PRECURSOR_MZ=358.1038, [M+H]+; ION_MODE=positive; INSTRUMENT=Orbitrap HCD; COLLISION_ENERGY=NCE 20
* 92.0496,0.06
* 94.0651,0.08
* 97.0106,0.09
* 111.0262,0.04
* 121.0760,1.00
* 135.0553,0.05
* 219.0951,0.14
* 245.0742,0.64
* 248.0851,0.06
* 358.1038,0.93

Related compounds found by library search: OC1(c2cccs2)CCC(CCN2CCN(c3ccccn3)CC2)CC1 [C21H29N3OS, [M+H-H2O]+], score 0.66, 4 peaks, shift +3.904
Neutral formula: C18H19N3OS2
Molecular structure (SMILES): N(CCc1cccs1)(Cc1cccnc1)C(=O)NCc1cccs1
